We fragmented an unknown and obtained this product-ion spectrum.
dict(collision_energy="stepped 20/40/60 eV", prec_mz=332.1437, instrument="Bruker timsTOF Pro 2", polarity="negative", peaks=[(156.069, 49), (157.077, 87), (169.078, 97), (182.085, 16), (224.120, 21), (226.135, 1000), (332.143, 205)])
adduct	[M-H]-
neutral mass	333.1511
precursor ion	C17H22N3O2S-
fragments	226.135 C14H16N3-, 169.078 C11H9N2-, 157.077 C10H9N2-, 156.069 C10H8N2-
formula	C17H23N3O2S
rdbe	8
groups	sulfonamide, benzene ring, piperidine, imidazole
smiles	CCCS(=O)(=O)N1CCCC(c2nc(-c3ccccc3)c[nH]2)C1
